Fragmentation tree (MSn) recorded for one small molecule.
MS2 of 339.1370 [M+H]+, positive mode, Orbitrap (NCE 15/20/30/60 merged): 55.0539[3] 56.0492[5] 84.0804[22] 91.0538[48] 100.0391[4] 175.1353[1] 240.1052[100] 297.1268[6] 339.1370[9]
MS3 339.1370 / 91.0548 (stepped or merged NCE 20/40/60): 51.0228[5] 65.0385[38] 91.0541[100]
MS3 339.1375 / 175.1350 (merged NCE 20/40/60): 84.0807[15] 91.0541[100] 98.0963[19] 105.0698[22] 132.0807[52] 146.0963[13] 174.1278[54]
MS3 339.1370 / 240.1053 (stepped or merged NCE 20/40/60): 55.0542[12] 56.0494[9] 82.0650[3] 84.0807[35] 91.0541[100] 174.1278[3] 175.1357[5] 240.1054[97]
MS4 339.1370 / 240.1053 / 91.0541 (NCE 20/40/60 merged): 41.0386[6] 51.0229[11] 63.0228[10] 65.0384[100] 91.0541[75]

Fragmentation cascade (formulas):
C16H23N2O4S+, minus C9H16N2O4S gives C7H7+
C16H23N2O4S+, minus C4H5NO2 gives C12H18NO2S+, minus C5H11NO2S gives C7H7+
Q: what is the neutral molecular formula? C16H22N2O4S. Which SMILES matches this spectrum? N(CC(=O)N1CCC(S(=O)(=O)Cc2ccccc2)CC1)C(C)=O.
